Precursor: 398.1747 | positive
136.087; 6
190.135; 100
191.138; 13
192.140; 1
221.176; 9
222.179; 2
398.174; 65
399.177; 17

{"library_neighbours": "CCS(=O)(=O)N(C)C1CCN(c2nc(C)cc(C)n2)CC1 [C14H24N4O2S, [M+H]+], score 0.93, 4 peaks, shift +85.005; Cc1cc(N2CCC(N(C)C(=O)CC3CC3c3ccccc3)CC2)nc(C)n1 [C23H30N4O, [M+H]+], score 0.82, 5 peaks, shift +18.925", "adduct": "[M+H]+", "candidate_formulas": "C21H24ClN5O (+1.2 ppm), C15H28FN3O6S (-2.2 ppm), C10H27Cl2F2N9O (-2.4 ppm), C16H30ClFN3O3P (-5.8 ppm); 101 CHNOPSFCl formulas within 10 ppm", "formula": "C21H24ClN5O", "fragments": "221.176 C12H21N4+, 190.135 C11H16N3+, 136.087 C7H10N3+", "smiles": "Cc1cc(CN2CCC(N(C)C(=O)c3[nH]c4ccccc4c3Cl)CC2)ncn1", "instrument": "Bruker timsTOF Pro 2", "collision_energy": "20 eV", "ccs": "199.7"}
